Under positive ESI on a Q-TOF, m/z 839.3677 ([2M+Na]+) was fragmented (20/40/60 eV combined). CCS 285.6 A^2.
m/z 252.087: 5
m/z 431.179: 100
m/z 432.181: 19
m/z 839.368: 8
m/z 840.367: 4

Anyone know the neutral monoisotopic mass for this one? 408.1885
Give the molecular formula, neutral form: C19H23F3N6O
Molecular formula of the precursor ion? C38H46F6N12NaO2+
